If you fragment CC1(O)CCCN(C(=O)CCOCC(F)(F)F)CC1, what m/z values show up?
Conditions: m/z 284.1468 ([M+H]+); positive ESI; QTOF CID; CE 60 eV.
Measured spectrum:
67.054 144 C5H7+
70.065 142 C4H8N+
77.038 96
79.055 51 C6H7+
83.011 437 C2H2F3+
83.085 210 C6H11+
84.081 68 C5H10N+
93.070 56
95.086 102 C7H11+
96.081 64 C6H10N+
112.112 165 C7H14N+
113.021 999 C3H4F3O+
CCS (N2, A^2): 157.3
